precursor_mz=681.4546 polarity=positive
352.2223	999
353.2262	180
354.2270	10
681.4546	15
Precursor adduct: [2M+Na]+
What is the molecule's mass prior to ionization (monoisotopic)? 329.2328
Empirical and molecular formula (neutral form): C17H27N7
What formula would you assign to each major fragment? 352.2223 C17H27N7Na+
Instrument: Bruker timsTOF Pro 2
Energy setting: 20 eV
CCS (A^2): 255.3
